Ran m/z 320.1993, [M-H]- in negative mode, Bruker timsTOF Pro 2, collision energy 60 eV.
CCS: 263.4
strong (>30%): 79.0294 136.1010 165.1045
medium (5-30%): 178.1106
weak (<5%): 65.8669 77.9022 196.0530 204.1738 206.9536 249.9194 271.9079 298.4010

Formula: C17H27N3O3
Fragments: 165.1045 C9H13N2O-, 136.1010 C8H12N2-, 79.0294 C4H3N2-
Groups: amide, pyrimidine
Smiles: CC(C)(C)c1nc(C)c(C(=O)N(CC)CC2CCCO2)c(=O)[nH]1
